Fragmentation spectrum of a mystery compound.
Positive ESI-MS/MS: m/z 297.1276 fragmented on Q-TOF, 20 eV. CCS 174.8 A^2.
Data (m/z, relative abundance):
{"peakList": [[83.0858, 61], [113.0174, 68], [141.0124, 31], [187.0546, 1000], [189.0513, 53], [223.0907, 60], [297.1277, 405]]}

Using [M+H]+, the arithmetic 297.1276 - 1.0073 gives 296.1203 Da for M.
Taking C14H20N2O3S from the 32 candidates at 10 ppm (+2.9 ppm error, RDBE 6).
The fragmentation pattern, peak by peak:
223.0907 C11H15N2OS+, loss of C3H6O2 (methyl acetate or propionic acid)
187.0546 C7H11N2O2S+, loss of C7H10O
141.0124 C5H5N2OS+, loss of C9H16O2
113.0174 C4H5N2S+, loss of C10H16O3
83.0858 C6H11+, loss of C8H10N2O3S
These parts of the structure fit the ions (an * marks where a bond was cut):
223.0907 *Cc1csc(NC(=O)C2CCCCC2)n1
187.0546 *Nc1nc(CC(=O)OCC)cs1
113.0174 *Cc1csc(N*)n1
83.0858 *C1CCCCC1
Spectrum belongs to ethyl 2-(2-cyclohexaneamido-1,3-thiazol-4-yl)acetate (C14H20N2O3S); structure given as CCOC(=O)Cc1csc(NC(=O)C2CCCCC2)n1.
